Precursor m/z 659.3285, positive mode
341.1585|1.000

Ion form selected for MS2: [2M+Na]+
Formula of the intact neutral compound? C16H22N4O3
Can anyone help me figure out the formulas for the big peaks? 341.1585 C16H22N4NaO3+
MS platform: Bruker timsTOF Pro 2
Energy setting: 20 eV
CCS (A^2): 256.0
